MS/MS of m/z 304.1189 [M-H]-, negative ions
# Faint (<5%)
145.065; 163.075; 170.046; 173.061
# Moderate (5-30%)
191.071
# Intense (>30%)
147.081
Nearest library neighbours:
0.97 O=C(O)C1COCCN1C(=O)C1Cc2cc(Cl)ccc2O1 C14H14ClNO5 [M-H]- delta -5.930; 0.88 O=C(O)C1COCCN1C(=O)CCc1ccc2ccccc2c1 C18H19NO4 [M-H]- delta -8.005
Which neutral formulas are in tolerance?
C16H19NO5 (-0.5 ppm), C17H23NS2 (-3.3 ppm), C10H21F2NO7 (-8.0 ppm), C14H16FN5O2 (-8.6 ppm); 31 CHNOPSFCl formulas within 10 ppm
Provide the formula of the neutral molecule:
C16H19NO5
SMILES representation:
Cc1cc2c(cc1C)OC(C(=O)N1CCOCC1C(=O)O)C2
Instrument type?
Bruker timsTOF Pro 2
Energy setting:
40 eV
CCS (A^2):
181.5
